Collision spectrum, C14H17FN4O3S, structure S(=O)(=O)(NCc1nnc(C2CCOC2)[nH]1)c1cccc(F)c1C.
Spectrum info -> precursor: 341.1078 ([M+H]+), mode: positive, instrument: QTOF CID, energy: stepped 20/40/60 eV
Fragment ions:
68.050; 71
83.029; 81
108.056; 32
109.045; 419
122.072; 538
134.072; 41
152.082; 226
341.109; 999
Collision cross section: 178.2
